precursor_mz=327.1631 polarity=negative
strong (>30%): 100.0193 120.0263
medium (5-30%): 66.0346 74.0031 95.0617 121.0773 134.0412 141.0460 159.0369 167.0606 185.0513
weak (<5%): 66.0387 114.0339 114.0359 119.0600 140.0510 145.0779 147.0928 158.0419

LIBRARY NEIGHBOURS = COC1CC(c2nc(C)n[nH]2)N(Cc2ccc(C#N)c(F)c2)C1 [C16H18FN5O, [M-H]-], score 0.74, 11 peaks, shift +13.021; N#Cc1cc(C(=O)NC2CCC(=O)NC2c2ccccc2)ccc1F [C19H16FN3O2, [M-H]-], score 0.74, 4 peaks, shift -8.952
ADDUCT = [M-H]-
CANDIDATE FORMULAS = C18H21FN4O (+1.3 ppm), C10H28N6O2S2 (-3.5 ppm), C12H23F3N4O3 (-5.6 ppm), C19H30Cl2 (-6.3 ppm), C20H24O4 (+8.9 ppm); 40 CHNOPSFCl formulas within 10 ppm
FORMULA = C18H21FN4O
SMILES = c1(C)nc(C2CC(OC)CN2Cc2ccc(C#N)c(F)c2)[nH]c1C
INSTRUMENT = Bruker timsTOF Pro 2
COLLISION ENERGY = 60 eV
CCS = 182.0
